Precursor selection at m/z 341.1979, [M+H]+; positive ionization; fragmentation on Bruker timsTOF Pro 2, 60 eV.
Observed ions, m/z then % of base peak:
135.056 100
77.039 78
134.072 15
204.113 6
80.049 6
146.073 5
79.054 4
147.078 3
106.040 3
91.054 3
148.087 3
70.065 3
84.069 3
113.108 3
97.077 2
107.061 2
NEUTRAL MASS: 340.1899
FORMULA: C19H24N4O2
RDBE: 10
NAME: 1-(5-cyclopropyl-1H-pyrazole-3-carbonyl)-4-(2-phenoxyethyl)piperazine
SMILES: O=C(c1cc(C2CC2)[nH]n1)N1CCN(CCOc2ccccc2)CC1
